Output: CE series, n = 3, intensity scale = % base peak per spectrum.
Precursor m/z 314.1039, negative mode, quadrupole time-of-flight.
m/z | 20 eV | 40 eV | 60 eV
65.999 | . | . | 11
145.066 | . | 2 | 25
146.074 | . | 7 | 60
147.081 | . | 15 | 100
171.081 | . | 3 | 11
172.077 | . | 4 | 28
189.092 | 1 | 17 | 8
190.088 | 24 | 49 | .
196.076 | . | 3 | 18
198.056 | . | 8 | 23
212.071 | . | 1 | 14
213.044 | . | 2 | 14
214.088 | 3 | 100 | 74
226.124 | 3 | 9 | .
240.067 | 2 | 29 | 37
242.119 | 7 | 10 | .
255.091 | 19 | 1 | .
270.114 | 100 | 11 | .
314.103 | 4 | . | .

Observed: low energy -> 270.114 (C16H16NO3-) base peak; high energy -> 147.081 (C10H11O-) base peak.
adduct: [M-H]-
formula: C17H17NO5
smiles: CC1(C)Cc2ccc(C(=O)NCc3ccc(C(=O)O)o3)cc2O1
